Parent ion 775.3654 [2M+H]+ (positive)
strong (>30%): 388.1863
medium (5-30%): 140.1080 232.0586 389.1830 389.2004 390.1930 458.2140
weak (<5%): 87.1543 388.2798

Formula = C21H26FN3OS
Precursor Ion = C42H53F2N6O2S2+
Rdbe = 10
Smiles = CN1CCC(CC(=O)NC2CCCc3nc(-c4ccc(F)cc4)sc32)CC1
Instrument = Bruker timsTOF Pro 2
Collision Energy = 40 eV
Ccs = 275.2
